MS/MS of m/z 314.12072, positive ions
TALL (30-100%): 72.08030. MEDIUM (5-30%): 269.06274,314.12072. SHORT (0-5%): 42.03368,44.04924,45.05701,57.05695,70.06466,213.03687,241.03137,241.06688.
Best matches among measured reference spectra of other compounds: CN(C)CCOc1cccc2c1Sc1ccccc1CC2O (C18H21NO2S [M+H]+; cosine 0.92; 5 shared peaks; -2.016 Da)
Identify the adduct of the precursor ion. [M+H]+
Candidate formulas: C18H19NO2S (-0.7 ppm), C15H17F2NO4 (+2.8 ppm), C13H19F4NOS (+3.5 ppm), C12H25Cl2N3S (-3.8 ppm); 19 CHNOPSFCl formulas within 5 ppm
Which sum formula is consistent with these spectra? C18H19NO2S
NEUTRAL_LOSSES: C2H7N (dimethylamine or ethylamine) to 269.06274
DBE: 10
Substructures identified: ketone, tertiary amine, benzene ring
Assigned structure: CN(C)CCOc1ccc2c(c1)Sc1ccccc1CC2=O
Title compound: 7-[2-(dimethylamino)ethoxy]dibenzo[b,f]thiepin-10(11H)-one
MS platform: Orbitrap ID-X
Which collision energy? 30% (normalized)
